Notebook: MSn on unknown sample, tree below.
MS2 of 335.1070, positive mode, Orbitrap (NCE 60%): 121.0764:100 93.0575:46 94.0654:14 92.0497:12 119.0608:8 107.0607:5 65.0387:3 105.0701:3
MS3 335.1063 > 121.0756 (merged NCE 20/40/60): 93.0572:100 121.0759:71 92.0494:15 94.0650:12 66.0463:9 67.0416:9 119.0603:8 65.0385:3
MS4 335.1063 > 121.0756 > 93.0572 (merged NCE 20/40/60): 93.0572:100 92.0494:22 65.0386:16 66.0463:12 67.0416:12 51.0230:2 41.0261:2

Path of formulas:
C16H19N2O4S+ -(C9H10O4S)-> C7H9N2+ -(CH2N)-> C6H7N+
Ionized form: [M+H]+
Assigned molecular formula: C16H18N2O4S
SMILES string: CCc1ccccc1S(=O)(=O)N(CC(=O)O)Cc1cccnc1
